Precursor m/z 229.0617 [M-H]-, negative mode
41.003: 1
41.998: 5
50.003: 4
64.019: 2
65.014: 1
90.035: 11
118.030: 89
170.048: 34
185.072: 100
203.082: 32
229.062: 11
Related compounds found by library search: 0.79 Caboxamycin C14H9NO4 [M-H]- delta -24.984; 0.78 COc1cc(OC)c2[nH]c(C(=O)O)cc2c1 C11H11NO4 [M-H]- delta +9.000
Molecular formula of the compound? C12H10N2O3
Structure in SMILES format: COc1ccccc1-c1ncc(C(=O)O)cn1
Which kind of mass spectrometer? Orbitrap ID-X, MSn scans merged into one pseudo-MS2
CE: stepped or merged NCE 15/20/40/60
